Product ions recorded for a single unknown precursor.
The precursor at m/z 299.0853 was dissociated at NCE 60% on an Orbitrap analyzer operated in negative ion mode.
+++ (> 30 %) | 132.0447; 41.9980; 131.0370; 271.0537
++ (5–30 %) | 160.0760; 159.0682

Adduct [M-H]- -> M = 299.0853 + 1.0073 = 300.0926 Da
Mass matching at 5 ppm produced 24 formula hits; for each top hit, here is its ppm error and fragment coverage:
C13H14F2N2O4 +1.4 ppm, 88%
C16H16N2O2S -2.2 ppm, 100%
C7H18FN6O2PS -2.6 ppm, 100%
C9H13FN8OS +2.9 ppm, 88%
C7H15F2N6O3P +4.8 ppm, 88%
Parsimony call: C16H16N2O2S (-2.2 ppm, RDBE 10) beats C7H18FN6O2PS, which covers the fragments equally but needs more heteroatom kinds.
Interpretation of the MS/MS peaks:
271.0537 C14H11N2O2S-, loss of ethylene (C2H4)
160.0760 C10H10NO-, loss of C6H5NOS
159.0682 C10H9NO-, loss of C6H6NOS
132.0447 C8H6NO-, loss of C8H9NOS
131.0370 C8H5NO-, loss of C8H10NOS
41.9980 CNO-, loss of C15H15NOS; cyanate
Explained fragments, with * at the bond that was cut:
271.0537 *N1C(=O)Cc2cc(C(=O)NCc3cccs3)ccc21
160.0760 *c1ccc2c(c1)CC(=O)N2CC
159.0682 *c1ccc2c(c1)CC(=O)N2CC
132.0447 *c1ccc2c(c1)CC(=O)N2*
Identified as 1-ETHYL-2-OXO-N-[(THIOPHEN-2-YL)METHYL]-2,3-DIHYDRO-1H-INDOLE-5-CARBOXAMIDE (C16H16N2O2S); SMILES: c12cc(C(=O)NCc3cccs3)ccc1N(CC)C(=O)C2
